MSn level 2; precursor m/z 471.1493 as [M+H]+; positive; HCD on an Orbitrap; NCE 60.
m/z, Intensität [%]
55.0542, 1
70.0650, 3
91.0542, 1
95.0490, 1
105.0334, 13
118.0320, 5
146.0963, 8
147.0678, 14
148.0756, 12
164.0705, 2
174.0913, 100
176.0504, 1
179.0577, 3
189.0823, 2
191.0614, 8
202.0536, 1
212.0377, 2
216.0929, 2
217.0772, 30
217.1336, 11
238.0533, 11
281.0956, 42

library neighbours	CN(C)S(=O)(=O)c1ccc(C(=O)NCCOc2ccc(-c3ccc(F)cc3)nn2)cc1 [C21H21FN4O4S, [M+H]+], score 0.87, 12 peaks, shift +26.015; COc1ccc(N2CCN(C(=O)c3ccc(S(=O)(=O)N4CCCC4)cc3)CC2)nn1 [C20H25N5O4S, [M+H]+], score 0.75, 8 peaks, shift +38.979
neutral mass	470.1424
formula	C23H23FN4O4S
precursor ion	C23H24FN4O4S+
fragments	281.0956 C13H17N2O3S+; 238.0533 C11H12NO3S+; 217.0772 C12H10FN2O+; 191.0614 C10H8FN2O+; 148.0756 C9H10NO+; 118.0320 C4H8NOS+; 105.0334 C7H5O+
smiles	O=C(NCCn1nc(-c2ccc(F)cc2)ccc1=O)c1ccc(S(=O)(=O)N2CCCC2)cc1
